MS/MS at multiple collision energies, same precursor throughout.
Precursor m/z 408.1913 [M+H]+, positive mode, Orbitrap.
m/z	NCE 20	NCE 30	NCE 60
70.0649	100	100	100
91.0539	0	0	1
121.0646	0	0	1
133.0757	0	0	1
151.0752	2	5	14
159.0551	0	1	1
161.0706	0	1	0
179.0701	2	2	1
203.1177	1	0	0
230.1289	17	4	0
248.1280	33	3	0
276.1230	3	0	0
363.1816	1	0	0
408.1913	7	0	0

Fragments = 248.1280 C14H18NO3+; 230.1289 C13H16N3O+; 151.0752 C9H11O2+; 70.0649 C4H8N+
Formula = C23H25N3O4
Smiles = COc1cc(CC(=O)N2CCCC2c2nc(-c3ccc(C)cc3)no2)cc(OC)c1
Name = 2-(3,5-DIMETHOXYPHENYL)-1-{2-[3-(4-METHYLPHENYL)-1,2,4-OXADIAZOL-5-YL]PYRROLIDIN-1-YL}ETHAN-1-ONE
